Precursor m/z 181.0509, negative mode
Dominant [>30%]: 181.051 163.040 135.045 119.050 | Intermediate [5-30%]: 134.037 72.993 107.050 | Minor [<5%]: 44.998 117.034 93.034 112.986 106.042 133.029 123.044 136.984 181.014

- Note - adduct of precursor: [M-H]-
- Which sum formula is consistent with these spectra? C9H10O4
- Fragment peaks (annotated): 163.040 C9H7O3-; 135.045 C8H7O2-; 119.050 C8H7O-
- Which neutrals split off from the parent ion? H2O (water) to 163.040; CH2O2 (formic acid (or H2O + CO)) to 135.045
- Compound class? Phenylpropanoic acids
- Putative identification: (+-)-3-(4-Hydroxyphenyl)lactic acid
- Output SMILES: O=C(O)C(O)Cc1ccc(O)cc1
- Which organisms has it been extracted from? Homo sapiens
- Which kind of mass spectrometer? Orbitrap ID-X
- Which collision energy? NCE 20/30/60 merged
